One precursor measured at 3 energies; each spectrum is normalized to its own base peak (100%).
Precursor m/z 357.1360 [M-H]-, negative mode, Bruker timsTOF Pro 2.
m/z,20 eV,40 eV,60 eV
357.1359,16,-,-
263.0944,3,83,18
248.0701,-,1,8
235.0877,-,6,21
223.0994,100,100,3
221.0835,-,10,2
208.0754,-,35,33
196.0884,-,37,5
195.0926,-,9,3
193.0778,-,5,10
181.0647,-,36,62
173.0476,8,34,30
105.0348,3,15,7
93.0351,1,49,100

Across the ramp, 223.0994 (C13H11N4-) is the base peak at the low end and 93.0351 (C6H5O-) at the high end.
Determine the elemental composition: C21H18N4O2. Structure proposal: Cc1n[nH]c2ncc(NC(=O)C(Oc3ccccc3)c3ccccc3)cc12.
